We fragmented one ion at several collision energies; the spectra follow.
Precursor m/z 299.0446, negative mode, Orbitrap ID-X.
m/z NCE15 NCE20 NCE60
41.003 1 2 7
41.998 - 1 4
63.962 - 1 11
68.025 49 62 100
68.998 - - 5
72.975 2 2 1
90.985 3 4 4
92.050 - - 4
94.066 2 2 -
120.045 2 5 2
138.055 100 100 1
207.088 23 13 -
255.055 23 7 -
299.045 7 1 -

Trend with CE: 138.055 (C7H8NO2-) dominant early, 68.025 (C2H2N3-) dominant late.
Fragmented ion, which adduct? [M-H]-
Proposed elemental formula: C10H12N4O5S
Class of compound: Carboxylic acids and derivatives / Amino acids, peptides, and analogues
Compound: Tazobactam
Putative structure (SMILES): N12C(=O)CC1S(=O)(=O)C(C)(Cn1ccnn1)C2C(=O)O
